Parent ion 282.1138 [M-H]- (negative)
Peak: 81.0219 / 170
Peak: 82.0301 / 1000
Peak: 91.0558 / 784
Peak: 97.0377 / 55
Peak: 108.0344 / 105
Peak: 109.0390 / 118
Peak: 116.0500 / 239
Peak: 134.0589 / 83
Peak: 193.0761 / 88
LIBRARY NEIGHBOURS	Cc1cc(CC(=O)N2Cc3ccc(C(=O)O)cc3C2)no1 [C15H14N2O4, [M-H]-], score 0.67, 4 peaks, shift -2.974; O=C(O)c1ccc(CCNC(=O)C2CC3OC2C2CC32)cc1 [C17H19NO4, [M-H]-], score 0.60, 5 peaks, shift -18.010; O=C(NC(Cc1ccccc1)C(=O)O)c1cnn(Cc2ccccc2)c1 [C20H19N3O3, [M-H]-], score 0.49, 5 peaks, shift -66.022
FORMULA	C17H17NO3
SMILES	Cc1ccccc1C(=O)NCCc1cccc(C(=O)O)c1
INSTRUMENT	Bruker timsTOF Pro 2
COLLISION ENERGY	60 eV
CCS	171.6
